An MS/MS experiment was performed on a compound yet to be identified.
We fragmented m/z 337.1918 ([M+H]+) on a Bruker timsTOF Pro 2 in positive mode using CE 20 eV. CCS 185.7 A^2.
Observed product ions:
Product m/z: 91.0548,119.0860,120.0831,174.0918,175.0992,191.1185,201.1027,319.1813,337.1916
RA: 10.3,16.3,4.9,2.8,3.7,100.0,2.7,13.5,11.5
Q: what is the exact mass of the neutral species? 336.1838. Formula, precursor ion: C21H25N2O2+. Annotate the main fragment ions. 319.1813 C21H23N2O+, 191.1185 C11H15N2O+, 120.0831 C8H10N+, 119.0860 C9H11+, 91.0548 C7H7+. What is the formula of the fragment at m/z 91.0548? C7H7+. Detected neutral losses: H2O (water) to 319.1813. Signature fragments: 91.0548 = benzyl/tropylium. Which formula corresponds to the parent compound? C21H24N2O2. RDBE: 11. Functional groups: amide; lactam; benzene ring. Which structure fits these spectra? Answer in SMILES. C(C)C(C(=O)NC1CCN(Cc2ccccc2)C1=O)c1ccccc1. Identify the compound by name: N-(1-benzyl-2-oxopyrrolidin-3-yl)-2-phenylbutanamide.
